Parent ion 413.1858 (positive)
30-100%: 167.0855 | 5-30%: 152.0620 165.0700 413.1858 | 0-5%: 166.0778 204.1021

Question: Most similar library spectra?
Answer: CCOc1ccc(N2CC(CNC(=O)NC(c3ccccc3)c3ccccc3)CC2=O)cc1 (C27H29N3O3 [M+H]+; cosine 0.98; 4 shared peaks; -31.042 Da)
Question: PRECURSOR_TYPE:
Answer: [M+H]+
Question: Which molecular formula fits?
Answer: C26H24N2O3
Question: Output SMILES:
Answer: c1cccc2c1C(=O)OC21CCN(C(=O)NC(c2ccccc2)c2ccccc2)CC1
Question: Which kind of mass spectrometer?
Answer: Orbitrap ID-X
Question: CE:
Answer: stepped or merged NCE 20/30/60
